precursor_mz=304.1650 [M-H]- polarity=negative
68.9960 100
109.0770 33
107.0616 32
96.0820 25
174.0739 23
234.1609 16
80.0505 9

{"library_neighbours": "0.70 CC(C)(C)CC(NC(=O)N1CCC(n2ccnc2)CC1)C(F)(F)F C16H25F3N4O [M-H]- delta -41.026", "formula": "C14H22F3N3O", "smiles": "CC(C)(C)CC(NC(=O)N1CCC(C#N)CC1)C(F)(F)F", "name": "4-cyano-N-(1,1,1-trifluoro-4,4-dimethylpentan-2-yl)piperidine-1-carboxamide", "instrument": "Bruker timsTOF Pro 2", "collision_energy": "40 eV", "ccs": "168.2"}
